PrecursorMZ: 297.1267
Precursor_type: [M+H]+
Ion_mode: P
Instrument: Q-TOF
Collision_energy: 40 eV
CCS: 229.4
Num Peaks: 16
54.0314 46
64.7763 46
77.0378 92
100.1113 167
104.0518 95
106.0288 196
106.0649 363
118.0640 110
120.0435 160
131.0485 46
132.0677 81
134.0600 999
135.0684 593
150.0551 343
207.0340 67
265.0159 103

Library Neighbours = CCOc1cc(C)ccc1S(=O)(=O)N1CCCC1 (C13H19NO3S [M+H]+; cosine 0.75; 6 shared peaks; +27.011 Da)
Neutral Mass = 296.1195
Candidate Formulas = C14H20N2O3S (-0.1 ppm), C14H17F5O (-1.8 ppm), C15H13FN6 (+2.9 ppm); 34 CHNOPSFCl formulas within 10 ppm
Formula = C14H20N2O3S
Diagnostic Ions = 77.0378 = phenyl
Groups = aniline nitrogen; sulfonamide; benzene ring
Smiles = O=S(=O)(N1CCCCCC1)N1CCOc2ccccc21
